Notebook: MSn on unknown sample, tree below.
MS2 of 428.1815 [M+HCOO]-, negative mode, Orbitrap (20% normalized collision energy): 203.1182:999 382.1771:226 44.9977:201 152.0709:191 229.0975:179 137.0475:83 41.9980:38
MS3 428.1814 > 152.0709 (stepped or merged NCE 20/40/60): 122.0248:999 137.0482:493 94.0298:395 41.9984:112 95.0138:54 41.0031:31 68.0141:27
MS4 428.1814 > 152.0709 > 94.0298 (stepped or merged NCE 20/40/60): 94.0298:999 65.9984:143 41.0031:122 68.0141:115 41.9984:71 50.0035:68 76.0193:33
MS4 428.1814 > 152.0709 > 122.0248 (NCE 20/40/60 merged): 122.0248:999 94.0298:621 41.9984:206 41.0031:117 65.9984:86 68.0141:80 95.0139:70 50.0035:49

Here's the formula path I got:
C22H26N3O6- -(C14H16N2O4)-> C8H10NO2- -(C3H6O)-> C5H4NO-
C22H26N3O6- -(C14H16N2O4)-> C8H10NO2- -(C2H6)-> C6H4NO2-
1. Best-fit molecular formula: C21H25N3O4
2. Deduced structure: C1(CNC(=O)Nc2ccc(OC)c(OC)c2)CC(=O)N(c2ccc(C)cc2)C1
